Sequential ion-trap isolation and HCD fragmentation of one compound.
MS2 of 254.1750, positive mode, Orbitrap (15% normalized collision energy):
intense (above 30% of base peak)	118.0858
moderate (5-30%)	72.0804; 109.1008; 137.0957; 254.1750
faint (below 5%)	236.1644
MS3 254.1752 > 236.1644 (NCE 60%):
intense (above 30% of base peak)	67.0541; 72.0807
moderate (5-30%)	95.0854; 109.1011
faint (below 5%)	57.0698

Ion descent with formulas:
C14H24NO3+ -(H2O)-> C14H22NO2+
Which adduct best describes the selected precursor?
[M+H]+
What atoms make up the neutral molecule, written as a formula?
C14H23NO3
Structure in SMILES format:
CCC(C(=O)O)N(C)C(=O)CC1CC2CCC1C2
